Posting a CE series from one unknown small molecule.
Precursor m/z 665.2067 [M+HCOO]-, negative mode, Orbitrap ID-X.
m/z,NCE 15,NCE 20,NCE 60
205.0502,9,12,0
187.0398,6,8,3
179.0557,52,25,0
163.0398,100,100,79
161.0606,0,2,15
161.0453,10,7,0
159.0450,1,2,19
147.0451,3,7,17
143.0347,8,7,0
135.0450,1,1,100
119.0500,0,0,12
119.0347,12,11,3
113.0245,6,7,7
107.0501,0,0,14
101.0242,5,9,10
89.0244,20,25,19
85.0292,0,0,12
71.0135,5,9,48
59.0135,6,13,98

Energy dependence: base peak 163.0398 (C9H7O3-) at low CE -> 135.0450 (C8H7O2-) at high CE.
fragments	205.0502 C11H9O4-, 179.0557 C6H11O6-, 163.0398 C9H7O3-, 161.0606 C10H9O2-, 161.0453 C6H9O5-, 159.0450 C10H7O2-, 147.0451 C9H7O2-, 135.0450 C8H7O2-
formula	C30H36O14
class	Terpene glycosides
smiles	CC1=CC(=O)C2(OC3OC(C)C(O)C(O)C3OC(=O)C=Cc3ccccc3)C=COC(OC3OC(CO)C(O)C(O)C3O)C12
